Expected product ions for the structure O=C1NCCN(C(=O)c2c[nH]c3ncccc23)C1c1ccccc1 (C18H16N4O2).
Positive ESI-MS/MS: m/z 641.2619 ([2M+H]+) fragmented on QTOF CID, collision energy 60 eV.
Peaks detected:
106.0673/5, 119.0608/6, 143.1198/7, 145.0401/94, 146.0374/8, 147.0549/23, 149.1082/83, 175.0872/4, 188.0820/18, 250.0987/21, 321.1345/100
